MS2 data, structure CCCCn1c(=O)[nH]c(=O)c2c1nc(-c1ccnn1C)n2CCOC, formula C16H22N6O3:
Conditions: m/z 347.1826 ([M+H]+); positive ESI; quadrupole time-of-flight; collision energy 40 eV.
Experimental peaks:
108.0558[0.05],109.0401[0.08],134.0712[0.02],188.0942[0.06],190.0730[0.17],216.0534[0.17],216.0891[0.14],231.0645[0.03],232.0835[0.03],233.0791[0.31],242.0681[0.18],243.0669[0.03],248.1153[0.13],259.0948[1.00],289.1421[0.07],315.1575[0.11]
